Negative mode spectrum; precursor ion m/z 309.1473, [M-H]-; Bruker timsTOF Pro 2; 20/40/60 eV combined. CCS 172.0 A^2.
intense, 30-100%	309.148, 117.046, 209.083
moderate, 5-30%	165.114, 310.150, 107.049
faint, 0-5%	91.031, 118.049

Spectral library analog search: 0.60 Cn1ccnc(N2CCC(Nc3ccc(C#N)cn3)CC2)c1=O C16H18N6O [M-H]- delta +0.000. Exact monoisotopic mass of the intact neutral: 310.1542. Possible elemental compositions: C16H18N6O (+1.2 ppm), C13H19FN6O2 (-2.5 ppm), C15H31ClS2 (-3.2 ppm), C13H24F2N2O2S (+6.2 ppm); 31 CHNOPSFCl formulas within 10 ppm. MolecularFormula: C16H18N6O. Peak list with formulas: 209.083 C12H9N4-; 165.114 C8H13N4-; 117.046 C7H5N2-. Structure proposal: CN1CCN(C(=O)c2n[nH]c3ccccc23)CC1c1ncc[nH]1. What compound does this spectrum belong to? 3-[3-(1H-imidazol-2-yl)-4-methylpiperazine-1-carbonyl]-1H-indazole.
